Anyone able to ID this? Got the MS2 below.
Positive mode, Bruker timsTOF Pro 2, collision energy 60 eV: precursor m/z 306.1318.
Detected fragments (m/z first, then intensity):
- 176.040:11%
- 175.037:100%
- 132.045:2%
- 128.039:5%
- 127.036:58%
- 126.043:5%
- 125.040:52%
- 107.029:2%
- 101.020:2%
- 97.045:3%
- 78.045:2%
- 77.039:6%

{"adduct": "[M+H]+", "formula": "C14H18F3NO3", "smiles": "O=C(COC)NCc1ccc(OC(C)C)cc1C(F)(F)F", "name": "2-methoxy-N-{[4-(propan-2-yloxy)-2-(trifluoromethyl)phenyl]methyl}acetamide"}
